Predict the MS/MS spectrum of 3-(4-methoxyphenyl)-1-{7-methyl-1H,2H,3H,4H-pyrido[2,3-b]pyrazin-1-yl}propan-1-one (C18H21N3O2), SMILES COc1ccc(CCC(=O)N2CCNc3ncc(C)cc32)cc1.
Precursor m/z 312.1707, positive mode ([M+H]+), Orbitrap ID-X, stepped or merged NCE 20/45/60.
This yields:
150.102[100] "C8H12N3+"
312.171[60] "C18H22N3O2+"
121.065[38] "C8H9O+"
148.087[13] "C8H10N3+"
135.079[7] "C7H9N3+"
149.095[5] "C8H11N3+"
122.071[5] "C6H8N3+"
